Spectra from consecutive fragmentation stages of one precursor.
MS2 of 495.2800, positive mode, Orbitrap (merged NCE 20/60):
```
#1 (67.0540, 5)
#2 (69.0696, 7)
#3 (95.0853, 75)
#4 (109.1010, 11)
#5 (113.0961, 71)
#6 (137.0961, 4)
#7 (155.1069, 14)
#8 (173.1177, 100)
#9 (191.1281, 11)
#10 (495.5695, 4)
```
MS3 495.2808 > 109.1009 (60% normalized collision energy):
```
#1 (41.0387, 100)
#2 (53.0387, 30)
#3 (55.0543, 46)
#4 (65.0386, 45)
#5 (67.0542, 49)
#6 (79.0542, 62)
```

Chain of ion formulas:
C23H43O11+ -(C15H30O11)-> C8H13+
adduct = [M+H]+
formula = C23H42O11
class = Organooxygen compounds / Carbohydrates and carbohydrate conjugates
smiles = CCC(C)C(CC(O)CC(=O)O)OC(=O)CC(O)CC(OC1OC(CO)C(O)C1O)C(C)CC
